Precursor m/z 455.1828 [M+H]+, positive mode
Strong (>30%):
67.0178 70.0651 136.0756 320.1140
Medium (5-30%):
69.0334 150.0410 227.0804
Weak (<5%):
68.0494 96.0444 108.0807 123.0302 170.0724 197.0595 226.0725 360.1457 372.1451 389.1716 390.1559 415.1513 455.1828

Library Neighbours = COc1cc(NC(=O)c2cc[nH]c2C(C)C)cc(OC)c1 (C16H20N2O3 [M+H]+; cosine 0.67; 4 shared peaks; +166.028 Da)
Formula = C25H22N6O3
Diagnostic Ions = 70.0651 = pyrrolinium (proline/pyrrolidine immonium)
Smiles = CC#CC(=O)N1CCC(n2c(=O)n(-c3ccc(Oc4ccccc4)cc3)c3c(N)ncnc32)C1
Name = Tirabrutinib
Instrument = Orbitrap ID-X
Collision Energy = 45% (normalized)
